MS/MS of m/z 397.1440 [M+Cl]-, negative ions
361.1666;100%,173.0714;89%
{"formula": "C21H22N4O2", "precursor_ion": "C21H22ClN4O2-", "neutral_losses": "ClH (hydrogen chloride) to 361.1666", "rdbe": "13", "groups": "aniline nitrogen, urea, benzene ring, pyridine", "smiles": "Cn1c(=O)ccc2ccc(NC(=O)NCCN3CCc4ccccc43)cc21", "instrument": "Orbitrap ID-X", "collision_energy": "20% (normalized)"}
